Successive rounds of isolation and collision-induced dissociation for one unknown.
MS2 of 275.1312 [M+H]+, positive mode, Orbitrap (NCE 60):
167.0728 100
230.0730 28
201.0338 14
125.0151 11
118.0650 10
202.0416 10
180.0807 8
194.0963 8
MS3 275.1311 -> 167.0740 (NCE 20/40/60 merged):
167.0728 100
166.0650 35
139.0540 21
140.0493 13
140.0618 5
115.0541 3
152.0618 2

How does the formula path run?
C16H20ClN2+ -(C4H11ClN)-> C12H9N+
Formula: C16H19ClN2. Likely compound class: Organoheterocyclic compounds > Pyridines and derivatives > Pheniramines. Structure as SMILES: c1cc(Cl)ccc1C(CCN(C)C)c1ccccn1. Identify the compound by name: Dexchlorpheniramine.
